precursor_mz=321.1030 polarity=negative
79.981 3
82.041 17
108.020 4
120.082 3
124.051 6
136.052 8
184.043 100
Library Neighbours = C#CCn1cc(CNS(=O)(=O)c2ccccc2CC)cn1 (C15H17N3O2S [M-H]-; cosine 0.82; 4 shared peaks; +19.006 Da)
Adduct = [M-H]-
Neutral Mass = 322.1100
Candidate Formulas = C14H18N4O3S (+1.0 ppm), C13H22O7S (+5.1 ppm), C8H20F2N4O5S (-6.1 ppm); 60 CHNOPSFCl formulas within 10 ppm
Formula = C14H18N4O3S
Fragments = 184.043 C8H10NO2S-, 136.052 C6H6N3O-, 124.051 C5H6N3O-, 108.020 C4H2N3O-, 82.041 C3H4N3-
Smiles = CCc1ccccc1S(=O)(=O)NCCC(=O)Nc1ncc[nH]1
Instrument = Bruker timsTOF Pro 2
Collision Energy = 40 eV
Ccs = 239.6
